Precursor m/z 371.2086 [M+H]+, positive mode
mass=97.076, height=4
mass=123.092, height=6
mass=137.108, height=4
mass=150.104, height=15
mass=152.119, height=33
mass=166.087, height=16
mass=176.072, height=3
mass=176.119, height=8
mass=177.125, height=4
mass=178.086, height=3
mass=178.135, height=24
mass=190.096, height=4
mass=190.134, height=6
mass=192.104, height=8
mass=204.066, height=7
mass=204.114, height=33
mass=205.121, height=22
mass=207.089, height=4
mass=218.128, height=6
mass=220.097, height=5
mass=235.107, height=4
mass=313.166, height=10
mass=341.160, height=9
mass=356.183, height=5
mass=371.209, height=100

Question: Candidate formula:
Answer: C20H26N4O3
Question: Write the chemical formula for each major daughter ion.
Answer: 204.114 C11H14N3O+; 178.135 C10H16N3+; 166.087 C9H12NO2+; 152.119 C8H14N3+; 150.104 C8H12N3+
Question: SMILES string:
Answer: CCc1nc(C)cc(N(C)C2CCN(c3cc(OC)cc(OC)c3)C2=O)n1
Question: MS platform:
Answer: Bruker timsTOF Pro 2
Question: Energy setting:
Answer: 40 eV
Question: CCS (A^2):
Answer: 198.3
